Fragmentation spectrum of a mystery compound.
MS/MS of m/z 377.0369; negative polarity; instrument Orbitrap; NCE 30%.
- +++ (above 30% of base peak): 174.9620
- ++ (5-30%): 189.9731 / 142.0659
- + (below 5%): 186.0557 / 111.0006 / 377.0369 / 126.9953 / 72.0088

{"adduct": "[M-H]-", "formula": "C17H15ClN2O4S", "smiles": "O=C(O)C(Cc1c[nH]c2ccccc12)NS(=O)(=O)c1ccc(Cl)cc1"}
